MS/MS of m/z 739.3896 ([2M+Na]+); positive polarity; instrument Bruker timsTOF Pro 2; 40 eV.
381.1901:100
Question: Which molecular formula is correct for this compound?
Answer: C19H26N4O3
Question: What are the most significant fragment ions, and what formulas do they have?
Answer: 381.1901 C19H26N4NaO3+
